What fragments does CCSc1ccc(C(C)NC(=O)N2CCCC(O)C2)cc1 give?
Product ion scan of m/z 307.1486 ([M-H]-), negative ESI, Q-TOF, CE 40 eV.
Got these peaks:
dominant (above 30% of base peak) at m/z 134.0080.
intermediate (5-30%) at m/z 108.0051 [C6H4S-]	177.0197.
minor (below 5%) at m/z 110.0614 [C6H8NO-].
Ion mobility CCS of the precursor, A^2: 179.5
